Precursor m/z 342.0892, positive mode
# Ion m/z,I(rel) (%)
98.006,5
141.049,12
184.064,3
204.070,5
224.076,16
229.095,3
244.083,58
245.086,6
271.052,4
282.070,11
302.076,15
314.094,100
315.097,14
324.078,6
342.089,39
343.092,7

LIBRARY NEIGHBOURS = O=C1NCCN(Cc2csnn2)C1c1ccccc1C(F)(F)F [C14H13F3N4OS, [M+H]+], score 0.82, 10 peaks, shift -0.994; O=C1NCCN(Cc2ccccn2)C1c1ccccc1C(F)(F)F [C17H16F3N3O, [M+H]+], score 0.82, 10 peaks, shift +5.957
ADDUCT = [M+H]+
FORMULA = C15H14F3N3OS
FRAGMENTS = 314.094 C14H15F3N3S+; 302.076 C15H13FN3OS+; 282.070 C15H12N3OS+; 224.076 C11H10F2N2O+; 141.049 C6H9N2S+
GROUPS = lactam; tertiary amine; benzene ring; piperazine; thiazole; trifluoromethyl
SMILES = O=C1NCCN(Cc2cscn2)C1c1ccccc1C(F)(F)F
NAME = 4-[(1,3-thiazol-4-yl)methyl]-3-[2-(trifluoromethyl)phenyl]piperazin-2-one
INSTRUMENT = Bruker timsTOF Pro 2
COLLISION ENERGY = 20 eV
CCS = 168.1
